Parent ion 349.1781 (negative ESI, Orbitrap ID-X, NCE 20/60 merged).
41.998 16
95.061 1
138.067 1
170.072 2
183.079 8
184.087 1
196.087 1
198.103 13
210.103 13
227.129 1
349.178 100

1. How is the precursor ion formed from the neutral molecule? [M-H]-
2. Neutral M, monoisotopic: 350.1855
3. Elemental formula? C19H22N6O
4. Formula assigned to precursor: C19H21N6O-
5. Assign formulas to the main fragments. 210.103 C13H12N3-; 198.103 C12H12N3-; 183.079 C11H9N3-; 41.998 CNO-
6. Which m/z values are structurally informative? 41.998 = cyanate
7. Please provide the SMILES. O=C(c1cc(C)n(C)n1)N1CCC(c2nc(-c3ccccc3)n[nH]2)CC1
